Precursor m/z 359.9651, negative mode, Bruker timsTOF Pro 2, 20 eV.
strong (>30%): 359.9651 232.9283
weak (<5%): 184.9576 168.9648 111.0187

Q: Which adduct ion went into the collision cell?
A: [M-H]-
Q: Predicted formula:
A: C11H12BrN3O4S
Q: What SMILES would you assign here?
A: Cc1cc(S(=O)(=O)NCCc2nc(=O)o[nH]2)ccc1Br
